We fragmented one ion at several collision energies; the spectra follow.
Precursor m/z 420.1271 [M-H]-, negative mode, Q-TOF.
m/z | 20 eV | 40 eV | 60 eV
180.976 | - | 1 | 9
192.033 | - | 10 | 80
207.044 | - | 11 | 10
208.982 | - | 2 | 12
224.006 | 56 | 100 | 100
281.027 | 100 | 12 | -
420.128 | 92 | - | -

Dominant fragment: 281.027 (C11H10ClN4OS-) at low energy, 224.006 (C9H7ClN3S-) at high energy.
FORMULA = C19H24ClN5O2S
SMILES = CC1CCCCC1NC(=O)NC(=O)CSc1nnc(-c2ccccc2Cl)n1C
NAME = 3-(2-{[5-(2-chlorophenyl)-4-methyl-4H-1,2,4-triazol-3-yl]sulfanyl}acetyl)-1-(2-methylcyclohexyl)urea
